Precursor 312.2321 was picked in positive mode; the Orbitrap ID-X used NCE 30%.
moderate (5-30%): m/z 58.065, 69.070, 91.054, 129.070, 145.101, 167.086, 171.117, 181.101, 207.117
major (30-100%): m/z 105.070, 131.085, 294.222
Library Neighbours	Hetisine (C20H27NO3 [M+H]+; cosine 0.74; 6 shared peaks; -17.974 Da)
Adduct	[M+H]+
Formula	C21H29NO
Groups	alcohol, tertiary amine, benzene ring
Smiles	CN(C)CCCC(C)(O)C(Cc1ccccc1)c1ccccc1
Name	6-(dimethylamino)-3-methyl-1,2-diphenyl-3-hexanol
